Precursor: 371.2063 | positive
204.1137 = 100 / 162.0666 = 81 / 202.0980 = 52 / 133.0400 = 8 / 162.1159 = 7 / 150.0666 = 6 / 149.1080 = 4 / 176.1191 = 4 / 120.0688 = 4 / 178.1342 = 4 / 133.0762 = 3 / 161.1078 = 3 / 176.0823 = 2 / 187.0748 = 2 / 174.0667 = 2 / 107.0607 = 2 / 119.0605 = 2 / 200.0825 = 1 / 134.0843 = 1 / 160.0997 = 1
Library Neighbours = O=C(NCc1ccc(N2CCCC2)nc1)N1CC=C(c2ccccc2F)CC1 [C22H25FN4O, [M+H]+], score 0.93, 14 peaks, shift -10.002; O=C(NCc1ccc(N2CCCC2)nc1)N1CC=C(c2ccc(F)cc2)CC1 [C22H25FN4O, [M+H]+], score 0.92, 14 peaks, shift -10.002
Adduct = [M+H]+
Neutral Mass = 370.1980
Formula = C18H25F3N4O
Fragments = 204.1137 C11H14N3O+; 202.0980 C11H12N3O+; 178.1342 C10H16N3+; 162.0666 C8H8N3O+; 150.0666 C7H8N3O+; 133.0400 C7H5N2O+
Groups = urea; pyridine; pyrrolidine; trifluoromethyl
Smiles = O=C(NCc1ccnc(N2CCCC2)c1)NC1CCC(C(F)(F)F)CC1
Name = 1-{[2-(pyrrolidin-1-yl)pyridin-4-yl]methyl}-3-[4-(trifluoromethyl)cyclohexyl]urea
Instrument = Bruker timsTOF Pro 2
Collision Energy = 60 eV
Ccs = 192.4
